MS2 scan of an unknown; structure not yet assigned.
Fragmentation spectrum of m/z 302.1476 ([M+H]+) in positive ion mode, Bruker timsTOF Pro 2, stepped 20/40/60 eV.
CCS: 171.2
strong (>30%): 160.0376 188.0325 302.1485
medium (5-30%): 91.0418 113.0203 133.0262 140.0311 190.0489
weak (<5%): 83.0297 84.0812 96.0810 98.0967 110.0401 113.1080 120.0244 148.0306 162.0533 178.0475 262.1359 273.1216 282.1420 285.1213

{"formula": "C14H18F3N3O", "smiles": "O=C(c1cc(C(F)(F)F)cnc1C)N1CC(C)C(CN)C1", "name": "1-{4-methyl-1-[2-methyl-5-(trifluoromethyl)pyridine-3-carbonyl]pyrrolidin-3-yl}methanamine"}
